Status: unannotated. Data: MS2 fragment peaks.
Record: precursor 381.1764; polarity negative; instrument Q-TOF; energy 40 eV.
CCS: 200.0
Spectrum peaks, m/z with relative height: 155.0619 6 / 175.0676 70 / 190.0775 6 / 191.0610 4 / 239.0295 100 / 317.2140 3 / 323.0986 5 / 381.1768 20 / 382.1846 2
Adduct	[M-H]-
Formula	C18H27FN4O2S
Smiles	c1(F)cc(S(=O)(=O)NCCN(C(C)C)C(C)C)ccc1-n1cc(C)cn1
